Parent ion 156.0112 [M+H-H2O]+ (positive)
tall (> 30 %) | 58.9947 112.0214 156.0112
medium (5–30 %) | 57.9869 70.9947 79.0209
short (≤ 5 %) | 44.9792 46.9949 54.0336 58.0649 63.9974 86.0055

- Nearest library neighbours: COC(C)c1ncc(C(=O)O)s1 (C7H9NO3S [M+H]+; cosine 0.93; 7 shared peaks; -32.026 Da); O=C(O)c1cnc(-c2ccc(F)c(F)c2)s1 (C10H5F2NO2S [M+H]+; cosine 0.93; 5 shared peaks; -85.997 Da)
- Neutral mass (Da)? 173.0147
- Formula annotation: C6H7NO3S
- Which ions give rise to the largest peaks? 112.0214 C5H6NS+
- SMILES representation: C(C)(O)c1ncc(C(=O)O)s1
- Any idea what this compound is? 2-(1-hydroxyethyl)-1,3-thiazole-5-carboxylic acid
- Instrument: Orbitrap ID-X, MSn scans merged into one pseudo-MS2
- Energy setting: stepped or merged NCE 20/40/45/60
